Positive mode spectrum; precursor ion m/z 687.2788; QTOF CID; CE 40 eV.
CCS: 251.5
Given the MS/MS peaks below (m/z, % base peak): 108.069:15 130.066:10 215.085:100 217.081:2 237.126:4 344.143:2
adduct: [2M+H]+
formula: C18H21N3O2S
fragments: 215.085 C9H15N2O2S+; 130.066 C9H8N+; 108.069 C6H8N2+
groups: aniline nitrogen; nitrile; sulfonamide; benzene ring
smiles: CCCS(=O)(=O)Nc1cccc(NC(C)c2cccc(C#N)c2)c1
